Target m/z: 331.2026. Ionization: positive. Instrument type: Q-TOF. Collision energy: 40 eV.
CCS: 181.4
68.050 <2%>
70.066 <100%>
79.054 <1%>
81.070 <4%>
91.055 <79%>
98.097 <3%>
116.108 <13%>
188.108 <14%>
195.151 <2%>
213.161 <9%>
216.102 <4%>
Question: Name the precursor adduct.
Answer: [M+H]+
Question: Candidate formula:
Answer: C19H26N2O3
Question: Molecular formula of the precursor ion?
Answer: C19H27N2O3+
Question: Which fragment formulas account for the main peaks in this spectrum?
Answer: 188.108 C12H14NO+; 91.055 C7H7+; 70.066 C4H8N+
Question: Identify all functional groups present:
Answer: amide, alcohol, benzene ring, pyrrolidine
Question: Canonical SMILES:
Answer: O=C(NCC1(CO)CCC1)C1CCCN1C(=O)Cc1ccccc1
